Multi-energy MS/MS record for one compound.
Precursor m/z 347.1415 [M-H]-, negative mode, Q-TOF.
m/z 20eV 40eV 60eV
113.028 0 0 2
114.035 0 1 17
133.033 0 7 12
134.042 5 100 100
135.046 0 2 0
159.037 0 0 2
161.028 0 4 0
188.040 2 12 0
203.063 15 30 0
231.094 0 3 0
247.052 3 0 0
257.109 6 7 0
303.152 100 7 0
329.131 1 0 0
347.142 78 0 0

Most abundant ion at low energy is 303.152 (C17H20FN2O2-); at high energy it is 134.042 (C8H5FN-).
Question: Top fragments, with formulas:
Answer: 303.152 C17H20FN2O2-; 203.063 C11H8FN2O-; 188.040 C10H5FN2O-; 134.042 C8H5FN-; 133.033 C8H4FN-; 114.035 C8H4N-
Question: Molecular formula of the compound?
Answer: C18H21FN2O4
Question: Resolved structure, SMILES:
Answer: CCOC1CC(NC(=O)c2cc3cc(F)ccc3[nH]2)(C(=O)O)C1(C)C
